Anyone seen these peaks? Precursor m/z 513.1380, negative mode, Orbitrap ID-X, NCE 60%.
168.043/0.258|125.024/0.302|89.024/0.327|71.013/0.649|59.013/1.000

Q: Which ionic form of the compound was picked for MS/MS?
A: [M+Cl]-
Q: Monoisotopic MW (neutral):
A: 478.1686
Q: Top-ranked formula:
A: C20H30O13
Q: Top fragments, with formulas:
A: 168.043 C8H8O4-; 125.024 C6H5O3-; 89.024 C3H5O3-; 71.013 C3H3O2-; 59.013 C2H3O2-
Q: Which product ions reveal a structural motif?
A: 59.013 = acetate or sugar cross-ring ion
Q: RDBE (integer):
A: 6
Q: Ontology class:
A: Organooxygen compounds / Carbohydrates and carbohydrate conjugates
Q: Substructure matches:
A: alcohol; methoxy; glycoside; benzene ring
Q: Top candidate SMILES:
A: COc1cc(OC2OC(COC3OCC(O)C(O)C3O)C(O)C(O)C2O)cc(OC)c1OC
